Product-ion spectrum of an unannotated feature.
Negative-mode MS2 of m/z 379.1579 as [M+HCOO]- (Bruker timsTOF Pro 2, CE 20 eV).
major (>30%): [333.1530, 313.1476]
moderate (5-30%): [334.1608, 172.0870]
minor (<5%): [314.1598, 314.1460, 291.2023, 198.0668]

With [M+HCOO]- as the ion type, we get M = 379.1579 - 44.9982 = 334.1597.
40 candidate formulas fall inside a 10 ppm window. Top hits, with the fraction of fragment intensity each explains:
C17H20F2N4O -2.5 ppm, 98%
C12H26N6OS2 -3.8 ppm, 99%
C12H18N10O2 -5.2 ppm, 99%
C15H22N6OS +6.3 ppm, 99%
C17H23FN4S -9.1 ppm, 100%
NOTE: C17H20F2N4O and C17H23FN4S tie on coverage -> reporting C17H20F2N4O (-2.5 ppm, RDBE 9)
Product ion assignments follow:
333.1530 C17H19F2N4O-, loss of formic acid from the adduct (CH2O2)
313.1476 C17H18FN4O-, loss of CH3FO2
172.0870 C10H10N3-, loss of C8H11F2NO3
Bond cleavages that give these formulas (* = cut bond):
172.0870 *CCc1nncn1-c1ccccc1
The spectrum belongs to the C17H20F2N4O compound c1cccc(-n2cnnc2CCC(=O)NCC2CCC(F)(F)C2)c1.
